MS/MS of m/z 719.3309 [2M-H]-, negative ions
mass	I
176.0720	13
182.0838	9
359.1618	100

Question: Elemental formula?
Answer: C19H24N2O5
Question: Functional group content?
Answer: carboxylic acid, amide, lactam, benzene ring
Question: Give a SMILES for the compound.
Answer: O=C(COc1ccc(N2CCCC2=O)cc1)NC1(C(=O)O)CCCCC1
Question: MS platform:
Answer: Bruker timsTOF Pro 2
Question: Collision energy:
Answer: 40 eV
Question: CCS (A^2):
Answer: 258.0
